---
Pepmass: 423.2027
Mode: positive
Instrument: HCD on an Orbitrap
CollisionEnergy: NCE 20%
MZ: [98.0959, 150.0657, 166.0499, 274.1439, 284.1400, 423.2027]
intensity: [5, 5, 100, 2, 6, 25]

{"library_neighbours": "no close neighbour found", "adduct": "[M+H]+", "formula": "C23H26N4O4", "rdbe": "13", "groups": "amide, methoxy, benzene ring, pyridine, piperidine, pyrimidine", "smiles": "COc1cc(=O)n(C)cc1C(=O)N1CCC(Cn2c(C)nc3ccccc3c2=O)CC1"}
